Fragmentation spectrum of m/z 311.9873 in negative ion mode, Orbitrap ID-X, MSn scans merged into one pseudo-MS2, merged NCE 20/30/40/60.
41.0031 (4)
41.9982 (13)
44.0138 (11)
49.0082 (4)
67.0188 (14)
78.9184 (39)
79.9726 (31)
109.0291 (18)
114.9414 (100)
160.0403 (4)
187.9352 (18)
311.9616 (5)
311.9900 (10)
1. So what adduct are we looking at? [M-H]-
2. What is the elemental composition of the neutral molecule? C12H12BrNO4
3. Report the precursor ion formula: C12H11BrNO4-
4. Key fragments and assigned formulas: 187.9352 C5H3BrNO2-, 109.0291 C6H5O2-, 78.9184 Br-, 67.0188 C4H3O-, 49.0082 C4H-, 44.0138 CH2NO-, 41.9982 CNO-, 41.0031 C2HO-
5. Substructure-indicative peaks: 78.9184 = bromide, 41.9982 = cyanate
6. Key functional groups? amide, alcohol, furan, aryl bromide
7. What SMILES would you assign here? O=C(NCCC(O)c1ccco1)c1ccc(Br)o1
